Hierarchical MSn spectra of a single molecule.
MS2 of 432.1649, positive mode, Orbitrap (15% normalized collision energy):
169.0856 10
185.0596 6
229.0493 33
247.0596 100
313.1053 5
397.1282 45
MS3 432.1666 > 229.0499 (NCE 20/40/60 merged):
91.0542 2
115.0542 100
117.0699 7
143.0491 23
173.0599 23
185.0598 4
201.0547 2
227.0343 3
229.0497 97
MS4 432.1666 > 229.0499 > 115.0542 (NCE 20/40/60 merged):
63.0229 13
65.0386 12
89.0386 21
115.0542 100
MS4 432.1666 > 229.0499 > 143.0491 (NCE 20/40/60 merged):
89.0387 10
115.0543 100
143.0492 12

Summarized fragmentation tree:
C22H26NO8+ -(C9H17NO4)-> C13H9O4+ -(C4H2O4)-> C9H7+
C22H26NO8+ -(C9H17NO4)-> C13H9O4+ -(C3H2O3)-> C10H7O+
adduct: [M+NH4]+
formula: C22H22O8
np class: Shikimates and Phenylpropanoids > Lignans
smiles: O=C1OCC2C(O)c3cc4c(cc3C(c3cc(OC)c(OC)c(OC)c3)C12)OCO4
name: podophyllotoxin
main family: Berberidaceae
